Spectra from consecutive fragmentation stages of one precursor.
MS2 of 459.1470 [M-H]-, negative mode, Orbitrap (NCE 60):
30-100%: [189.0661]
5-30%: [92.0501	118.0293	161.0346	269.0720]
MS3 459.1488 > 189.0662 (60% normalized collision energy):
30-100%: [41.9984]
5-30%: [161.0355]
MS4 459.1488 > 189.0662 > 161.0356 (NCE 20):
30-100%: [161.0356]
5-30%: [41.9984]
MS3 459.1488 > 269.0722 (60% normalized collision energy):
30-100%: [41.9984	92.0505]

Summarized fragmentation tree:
C25H20FN4O4- -(C15H11FN2O2)-> C10H9N2O2- -(C2H4)-> C8H5N2O2-
{"formula": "C25H21FN4O4", "smiles": "CCn1c(=O)[nH]c2cc(C(=O)Nc3ccc(C(=O)NCc4ccc(F)cc4)cc3)ccc2c1=O"}
